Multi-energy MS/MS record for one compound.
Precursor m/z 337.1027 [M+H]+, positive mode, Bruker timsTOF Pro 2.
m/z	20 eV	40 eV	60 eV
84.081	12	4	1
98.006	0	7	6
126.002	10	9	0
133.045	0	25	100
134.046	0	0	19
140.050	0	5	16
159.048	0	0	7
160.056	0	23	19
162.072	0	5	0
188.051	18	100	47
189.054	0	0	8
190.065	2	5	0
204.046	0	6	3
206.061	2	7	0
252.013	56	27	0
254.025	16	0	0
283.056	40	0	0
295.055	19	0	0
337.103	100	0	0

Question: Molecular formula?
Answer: C16H17FN2O3S
Question: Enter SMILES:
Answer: CN(CC1CC1)S(=O)(=O)c1cccnc1Oc1ccc(F)cc1
Question: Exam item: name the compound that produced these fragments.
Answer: N-(cyclopropylmethyl)-2-(4-fluorophenoxy)-N-methylpyridine-3-sulfonamide
